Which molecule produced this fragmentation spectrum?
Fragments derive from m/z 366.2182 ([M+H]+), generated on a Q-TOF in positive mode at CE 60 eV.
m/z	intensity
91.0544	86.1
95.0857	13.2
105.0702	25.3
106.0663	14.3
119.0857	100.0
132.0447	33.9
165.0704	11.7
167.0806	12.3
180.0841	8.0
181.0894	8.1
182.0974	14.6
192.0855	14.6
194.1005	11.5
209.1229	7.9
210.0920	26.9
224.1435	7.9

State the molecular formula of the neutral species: C22H27N3O2
Substructures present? amide, tertiary amine, benzene ring, pyrrolidine
What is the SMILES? CC(C)(C(=O)Nc1cccc(CN2CCCC2C(N)=O)c1)c1ccccc1
